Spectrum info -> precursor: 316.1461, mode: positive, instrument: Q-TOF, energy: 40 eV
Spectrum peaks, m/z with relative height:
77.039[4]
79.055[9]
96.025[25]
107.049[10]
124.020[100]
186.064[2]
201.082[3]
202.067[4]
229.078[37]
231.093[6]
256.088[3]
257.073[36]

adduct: [M+H]+
neutral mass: 315.1383
precursor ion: C17H19FN3O2+
fragments: 257.073 C14H10FN2O2+; 231.093 C13H12FN2O+; 229.078 C13H10FN2O+; 124.020 C6H3FNO+; 96.025 C5H3FN+
diagnostic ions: 77.039 = phenyl
formula: C17H18FN3O2
rdbe: 10
groups: amide; benzene ring; pyridine; aryl fluoride
name: 5-fluoro-N-{4-methyl-3-[(propan-2-yl)carbamoyl]phenyl}pyridine-3-carboxamide
smiles: Cc1ccc(NC(=O)c2cncc(F)c2)cc1C(=O)NC(C)C
